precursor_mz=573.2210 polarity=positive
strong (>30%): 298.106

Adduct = [2M+Na]+
Formula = C15H17NO4
Fragments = 298.106 C15H17NNaO4+
Instrument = Bruker timsTOF Pro 2
Collision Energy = 20/40/60 eV combined
Ccs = 228.5
